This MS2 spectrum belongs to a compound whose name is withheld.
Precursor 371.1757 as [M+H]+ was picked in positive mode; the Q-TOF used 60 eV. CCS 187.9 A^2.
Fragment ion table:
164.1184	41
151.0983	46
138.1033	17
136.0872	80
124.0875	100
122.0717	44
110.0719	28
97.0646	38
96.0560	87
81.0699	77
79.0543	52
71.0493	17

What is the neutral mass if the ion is [M+H]+? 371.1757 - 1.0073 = 370.1684 Da.
Mass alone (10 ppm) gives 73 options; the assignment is C16H26N4O4S, error +2.6 ppm, RDBE 6.
Reading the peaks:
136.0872 C7H10N3+, loss of C9H17NO4S
124.0875 C6H10N3+, loss of C10H17NO4S
96.0560 C4H6N3+, loss of C12H21NO4S
81.0699 C6H9+, loss of C10H18N4O4S
79.0543 C6H7+, loss of C10H20N4O4S
Suggested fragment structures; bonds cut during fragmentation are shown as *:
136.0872 *CCN(*)c1ccnn1CC
124.0875 *CN(*)c1ccnn1CC
Spectrum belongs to N-[1-(1-ethyl-1H-pyrazol-5-yl)-2-oxopiperidin-3-yl]-2-(oxolan-2-yl)ethane-1-sulfonamide (C16H26N4O4S); structure given as C(CS(=O)(=O)NC1CCCN(c2ccnn2CC)C1=O)C1CCCO1.
